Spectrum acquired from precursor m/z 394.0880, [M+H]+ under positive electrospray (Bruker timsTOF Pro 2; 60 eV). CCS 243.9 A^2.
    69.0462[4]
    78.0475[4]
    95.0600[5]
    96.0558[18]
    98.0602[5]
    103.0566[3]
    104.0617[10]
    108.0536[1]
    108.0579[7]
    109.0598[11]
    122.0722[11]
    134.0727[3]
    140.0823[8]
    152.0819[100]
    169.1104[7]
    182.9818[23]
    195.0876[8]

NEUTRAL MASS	393.0800
FORMULA	C16H20BrN5O2
SMILES	Cc1cc(CNC(=O)NCc2nnc3n2CCOCC3)ccc1Br
